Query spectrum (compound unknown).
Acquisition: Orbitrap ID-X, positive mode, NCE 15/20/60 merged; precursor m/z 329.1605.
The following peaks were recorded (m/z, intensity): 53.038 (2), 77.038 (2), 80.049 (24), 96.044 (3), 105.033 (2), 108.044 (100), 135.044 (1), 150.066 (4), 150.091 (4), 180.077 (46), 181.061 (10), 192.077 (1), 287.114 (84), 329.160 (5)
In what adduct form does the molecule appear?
[M+H]+
What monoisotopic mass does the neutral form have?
328.1535
Q: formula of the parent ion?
C17H21N4O3+
Identify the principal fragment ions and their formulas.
287.114 C14H15N4O3+, 180.077 C8H10N3O2+, 108.044 C6H6NO+
Annotate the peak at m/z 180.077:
C8H10N3O2+
Annotated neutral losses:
C3H6 (propene) to 287.114
Which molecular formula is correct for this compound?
C17H20N4O3
Unsaturation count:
10
What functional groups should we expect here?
amide; pyridine
Resolved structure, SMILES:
CC(C)Oc1ncccc1CNC(=O)c1cc2c(nn1)CCOC2
Which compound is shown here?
N-{[2-(propan-2-yloxy)pyridin-3-yl]methyl}-5H,7H,8H-pyrano[4,3-c]pyridazine-3-carboxamide
